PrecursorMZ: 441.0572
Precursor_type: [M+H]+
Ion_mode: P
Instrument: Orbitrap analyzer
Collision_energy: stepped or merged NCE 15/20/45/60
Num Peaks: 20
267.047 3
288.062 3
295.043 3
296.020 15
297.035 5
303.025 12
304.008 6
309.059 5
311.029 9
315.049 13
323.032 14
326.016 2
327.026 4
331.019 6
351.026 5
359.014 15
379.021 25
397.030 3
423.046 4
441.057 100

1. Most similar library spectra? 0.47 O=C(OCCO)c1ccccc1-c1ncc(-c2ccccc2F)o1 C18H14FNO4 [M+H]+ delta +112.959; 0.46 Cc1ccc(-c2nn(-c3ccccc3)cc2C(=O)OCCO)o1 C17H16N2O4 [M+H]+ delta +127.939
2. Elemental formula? C18H12ClF3N4O4
3. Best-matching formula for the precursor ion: C18H13ClF3N4O4+
4. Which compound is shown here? Delafloxacin
5. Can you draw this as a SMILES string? Nc1nc(-n2cc(C(=O)O)c(=O)c3cc(F)c(N4CC(O)C4)c(Cl)c32)c(F)cc1F
